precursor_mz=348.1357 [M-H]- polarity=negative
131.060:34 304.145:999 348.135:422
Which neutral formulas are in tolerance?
C13H24F4NO3P (0.0 ppm), C20H19N3O3 (+1.0 ppm), C14H25Cl2N5O (-1.8 ppm); 65 CHNOPSFCl formulas within 10 ppm
Anyone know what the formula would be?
C20H19N3O3
MS2 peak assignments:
304.145 C19H18N3O-
SMILES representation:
Cc1cccc(-n2c(N3CCCC3)nc3cc(C(=O)O)ccc3c2=O)c1
Identify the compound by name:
3-(3-methylphenyl)-4-oxo-2-(pyrrolidin-1-yl)-3,4-dihydroquinazoline-7-carboxylic acid
Instrument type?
Bruker timsTOF Pro 2
Energy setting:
20/40/60 eV combined
Collision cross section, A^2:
271.7
